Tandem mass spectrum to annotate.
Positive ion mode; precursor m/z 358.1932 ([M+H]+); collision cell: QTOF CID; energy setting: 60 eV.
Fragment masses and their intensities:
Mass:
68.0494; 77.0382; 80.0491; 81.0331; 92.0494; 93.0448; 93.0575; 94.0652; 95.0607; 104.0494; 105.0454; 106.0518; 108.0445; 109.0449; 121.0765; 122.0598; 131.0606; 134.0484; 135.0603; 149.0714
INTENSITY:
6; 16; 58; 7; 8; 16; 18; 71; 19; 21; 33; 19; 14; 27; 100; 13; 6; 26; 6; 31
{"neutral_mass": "357.1853", "precursor_ion": "C20H25FN3O2+", "fragments": "121.0765 C7H9N2+; 94.0652 C6H8N+; 80.0491 C5H6N+", "formula": "C20H24FN3O2", "smiles": "Cn1cc(C2CC2C(=O)N2CCC(O)(Cc3ccccc3F)CC2)cn1", "name": "4-[(2-fluorophenyl)methyl]-1-[(1R,2R)-2-(1-methyl-1H-pyrazol-4-yl)cyclopropanecarbonyl]piperidin-4-ol"}
